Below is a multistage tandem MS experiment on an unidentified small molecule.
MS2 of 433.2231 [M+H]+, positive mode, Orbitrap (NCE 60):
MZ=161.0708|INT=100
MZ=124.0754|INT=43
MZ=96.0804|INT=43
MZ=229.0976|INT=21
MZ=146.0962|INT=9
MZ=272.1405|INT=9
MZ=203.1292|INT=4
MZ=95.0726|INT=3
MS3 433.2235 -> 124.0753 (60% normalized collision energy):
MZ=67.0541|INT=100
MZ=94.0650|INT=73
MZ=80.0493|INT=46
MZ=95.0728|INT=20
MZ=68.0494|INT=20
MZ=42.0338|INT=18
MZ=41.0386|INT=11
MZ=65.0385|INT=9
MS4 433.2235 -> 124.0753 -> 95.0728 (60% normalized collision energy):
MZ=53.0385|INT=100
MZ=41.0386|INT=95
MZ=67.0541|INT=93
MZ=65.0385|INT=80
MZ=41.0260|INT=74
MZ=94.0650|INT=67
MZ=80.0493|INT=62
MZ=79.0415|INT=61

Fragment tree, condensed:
C25H29N4O3+ -(C18H19N3O2)-> C7H10NO+ -(CHO)-> C6H9N+
Deduce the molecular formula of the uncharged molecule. C25H28N4O3
Please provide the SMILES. COc1ccc(-c2noc(C3CCN(CC(=O)Nc4ccc5c(c4)CCC5)CC3)n2)cc1
